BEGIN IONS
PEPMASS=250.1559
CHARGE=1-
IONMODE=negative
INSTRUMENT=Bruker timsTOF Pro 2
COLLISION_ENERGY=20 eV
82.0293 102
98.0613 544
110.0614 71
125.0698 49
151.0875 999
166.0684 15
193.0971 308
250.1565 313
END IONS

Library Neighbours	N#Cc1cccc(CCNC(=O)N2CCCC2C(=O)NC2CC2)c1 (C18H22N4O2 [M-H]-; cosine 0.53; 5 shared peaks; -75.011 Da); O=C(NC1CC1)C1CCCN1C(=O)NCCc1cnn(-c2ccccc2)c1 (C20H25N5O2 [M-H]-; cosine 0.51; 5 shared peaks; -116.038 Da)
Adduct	[M-H]-
Candidate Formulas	C13H21N3O2 (-0.8 ppm), C10H22FN3O3 (-5.3 ppm), C12H26ClNO2 (-8.1 ppm); 7 CHNOPSFCl formulas within 10 ppm
Formula	C13H21N3O2
Fragments	193.0971 C10H13N2O2-; 151.0875 C8H11N2O-; 110.0614 C6H8NO-; 98.0613 C5H8NO-; 82.0293 C4H4NO-
Groups	amide, tertiary amine
Smiles	O=C(CN(CC(=O)NC1CC1)C1CC1)NC1CC1
Name	N-cyclopropyl-2-{cyclopropyl[(cyclopropylcarbamoyl)methyl]amino}acetamide
